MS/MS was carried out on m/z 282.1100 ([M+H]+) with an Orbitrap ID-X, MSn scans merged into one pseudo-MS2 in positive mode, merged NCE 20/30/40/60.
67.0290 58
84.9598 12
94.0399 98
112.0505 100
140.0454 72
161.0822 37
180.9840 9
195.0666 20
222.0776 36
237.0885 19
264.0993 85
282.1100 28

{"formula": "C13H11N7O", "neutral_losses": "H2O (water) to 264.0993, CH3NO (formamide (or NH3 + CO)) to 237.0885", "groups": "amide; benzene ring", "smiles": "Nc1nccnc1C(=O)Nc1ccccc1-c1ncn[nH]1"}
